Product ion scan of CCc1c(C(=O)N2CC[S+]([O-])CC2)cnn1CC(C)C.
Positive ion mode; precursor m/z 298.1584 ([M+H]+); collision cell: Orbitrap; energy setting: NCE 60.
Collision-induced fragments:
41.0384:39 57.0696:163 67.0288:35 68.0492:43 79.0288:59 91.0539:180 95.0600:91 120.0553:153 123.0549:999 129.0696:38 131.0852:235 141.0655:37
